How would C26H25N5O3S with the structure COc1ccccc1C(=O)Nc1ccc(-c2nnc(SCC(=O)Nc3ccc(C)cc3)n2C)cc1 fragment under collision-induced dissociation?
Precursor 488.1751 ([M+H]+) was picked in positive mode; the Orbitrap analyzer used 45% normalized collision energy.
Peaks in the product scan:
135.0440 100
254.0812 47
308.1032 37
381.1015 25
341.1065 10
339.0908 4
488.1740 3
